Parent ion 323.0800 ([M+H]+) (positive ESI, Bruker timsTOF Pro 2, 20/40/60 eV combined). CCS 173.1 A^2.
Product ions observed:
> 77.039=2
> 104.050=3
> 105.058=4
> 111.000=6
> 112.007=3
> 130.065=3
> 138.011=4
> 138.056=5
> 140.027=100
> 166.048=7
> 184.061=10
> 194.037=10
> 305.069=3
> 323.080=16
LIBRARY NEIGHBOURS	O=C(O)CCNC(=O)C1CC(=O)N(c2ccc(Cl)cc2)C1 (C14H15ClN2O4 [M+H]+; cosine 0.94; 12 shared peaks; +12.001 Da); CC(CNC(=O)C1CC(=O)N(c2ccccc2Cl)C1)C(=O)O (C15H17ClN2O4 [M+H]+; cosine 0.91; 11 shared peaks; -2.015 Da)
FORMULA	C15H15ClN2O4
SMILES	O=C(NC1(C(=O)O)CC1)C1CC(=O)N(c2ccc(Cl)cc2)C1
